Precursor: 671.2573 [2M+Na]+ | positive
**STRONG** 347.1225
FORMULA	C16H16N6O2
INSTRUMENT	Bruker timsTOF Pro 2
COLLISION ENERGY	20 eV
CCS	259.4
